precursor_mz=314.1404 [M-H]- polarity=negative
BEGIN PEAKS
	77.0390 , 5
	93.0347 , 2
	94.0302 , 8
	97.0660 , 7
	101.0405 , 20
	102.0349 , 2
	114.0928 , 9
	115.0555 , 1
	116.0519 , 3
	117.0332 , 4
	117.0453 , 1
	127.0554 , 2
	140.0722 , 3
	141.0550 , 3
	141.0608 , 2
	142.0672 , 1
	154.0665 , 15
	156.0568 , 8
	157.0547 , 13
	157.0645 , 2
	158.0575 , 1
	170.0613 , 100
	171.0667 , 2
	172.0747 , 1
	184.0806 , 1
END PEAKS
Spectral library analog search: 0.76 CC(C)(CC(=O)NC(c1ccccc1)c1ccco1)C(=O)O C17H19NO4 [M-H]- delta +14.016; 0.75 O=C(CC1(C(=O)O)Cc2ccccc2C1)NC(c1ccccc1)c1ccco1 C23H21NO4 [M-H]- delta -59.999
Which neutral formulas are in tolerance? C18H21NO4 (+2.0 ppm), C13H21F4NO3 (+6.1 ppm), C11H26NO7P (+9.5 ppm); 35 CHNOPSFCl formulas within 10 ppm
Neutral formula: C18H21NO4
Top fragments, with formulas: 170.0613 C11H8NO-, 156.0568 C11H8O-, 154.0665 C11H8N-, 117.0332 C8H5O-, 114.0928 C6H12NO-, 97.0660 C6H9O-, 94.0302 C5H4NO-, 77.0390 C6H5-
SMILES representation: CC(C)(CC(=O)O)CC(=O)NC(c1ccccc1)c1ccco1
Instrument: Bruker timsTOF Pro 2
Collision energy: 60 eV
CCS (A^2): 178.1
